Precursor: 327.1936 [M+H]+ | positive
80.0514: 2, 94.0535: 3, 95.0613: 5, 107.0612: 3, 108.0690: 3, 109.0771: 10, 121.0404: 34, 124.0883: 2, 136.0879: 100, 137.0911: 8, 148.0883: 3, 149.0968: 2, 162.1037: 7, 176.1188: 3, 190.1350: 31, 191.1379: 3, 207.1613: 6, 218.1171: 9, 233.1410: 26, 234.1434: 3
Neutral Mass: 326.1855
Candidate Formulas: C9H24ClFN10 (+1.6 ppm), C17H22N6O (+2.5 ppm), C21H26O3 (-5.7 ppm), C11H27ClN6O3 (+9.2 ppm); 33 CHNOPSFCl formulas within 10 ppm
Formula: C17H22N6O
Fragments: 233.1410 C12H17N4O+; 190.1350 C11H16N3+; 136.0879 C7H10N3+; 121.0404 C6H5N2O+; 109.0771 C6H9N2+
Rdbe: 10
Groups: urea; pyridine; piperidine; pyrimidine
Smiles: CCc1cc(N2CCC(NC(=O)Nc3cccnc3)CC2)ncn1
Instrument: Bruker timsTOF Pro 2
Collision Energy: 60 eV
Ccs: 182.5
